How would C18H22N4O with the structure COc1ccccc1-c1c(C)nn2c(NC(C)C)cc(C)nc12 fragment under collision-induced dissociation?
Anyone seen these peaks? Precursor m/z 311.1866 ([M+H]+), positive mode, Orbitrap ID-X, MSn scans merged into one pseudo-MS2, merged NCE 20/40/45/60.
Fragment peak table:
|m/z (Th)|RA [%]|ion|
|---|---|---|
|184.0869|32|C11H10N3+|
|185.0947|38|C11H11N3+|
|213.0896|20||
|228.1130|20||
|239.0926|44||
|254.1160|100|C14H14N4O+|
|269.1395|38|C15H17N4O+|
|311.1866|16|C18H23N4O+|
